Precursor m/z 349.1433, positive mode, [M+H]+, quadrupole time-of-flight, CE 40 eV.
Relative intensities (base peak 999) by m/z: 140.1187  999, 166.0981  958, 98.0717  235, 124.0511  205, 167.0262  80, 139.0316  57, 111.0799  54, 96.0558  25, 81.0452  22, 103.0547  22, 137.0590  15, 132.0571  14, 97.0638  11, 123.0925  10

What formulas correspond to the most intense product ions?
166.0981 C8H12N3O+; 140.1187 C7H14N3+; 98.0717 C4H8N3+
Which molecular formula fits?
C17H21ClN4O2
List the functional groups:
urea; benzene ring; pyrazole; aryl chloride
Give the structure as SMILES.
CCCc1cc(NC(=O)NC2CCOc3c(Cl)cccc32)n(C)n1
